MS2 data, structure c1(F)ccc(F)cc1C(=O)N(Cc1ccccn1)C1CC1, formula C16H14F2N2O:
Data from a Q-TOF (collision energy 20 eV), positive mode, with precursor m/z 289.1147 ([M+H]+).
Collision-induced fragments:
| mass | RA (%) | ion |
| ---: | ---: | ---: |
| 141.015 | 100 | C7H3F2O+ |
| 289.115 | 99 | C16H15F2N2O+ |
| 271.104 | 5 | C16H13F2N2+ |
| 180.063 | 5 | C10H8F2N+ |
| 132.082 | 4 |  |
| 92.050 | 3 |  |
| 119.061 | 3 | C7H7N2+ |
| 147.092 | 3 |  |
